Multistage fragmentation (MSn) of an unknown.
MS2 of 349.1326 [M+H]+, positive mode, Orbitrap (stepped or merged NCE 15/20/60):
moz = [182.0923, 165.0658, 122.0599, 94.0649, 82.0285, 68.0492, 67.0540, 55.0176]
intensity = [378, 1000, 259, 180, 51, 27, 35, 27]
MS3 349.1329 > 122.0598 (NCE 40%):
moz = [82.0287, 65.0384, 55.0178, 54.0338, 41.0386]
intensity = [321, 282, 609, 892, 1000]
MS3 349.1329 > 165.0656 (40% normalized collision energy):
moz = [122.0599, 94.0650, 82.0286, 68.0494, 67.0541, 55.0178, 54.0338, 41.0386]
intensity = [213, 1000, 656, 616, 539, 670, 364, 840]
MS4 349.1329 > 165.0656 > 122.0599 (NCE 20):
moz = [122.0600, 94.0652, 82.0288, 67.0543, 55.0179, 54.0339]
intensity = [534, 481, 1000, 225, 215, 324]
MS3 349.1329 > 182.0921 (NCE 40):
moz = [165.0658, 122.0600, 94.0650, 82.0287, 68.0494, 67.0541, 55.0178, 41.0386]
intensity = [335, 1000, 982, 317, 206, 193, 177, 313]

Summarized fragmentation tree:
C16H21N4O3S+ -(C8H12N2OS)-> C8H9N2O2+ -(CHNO)-> C7H8NO+
C16H21N4O3S+ -(C8H9NOS)-> C8H12N3O2+
Identify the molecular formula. C16H20N4O3S. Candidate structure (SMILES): CC(Cc1ccsc1)NC(=O)NCc1cn(C2CC2)c(=O)[nH]c1=O.
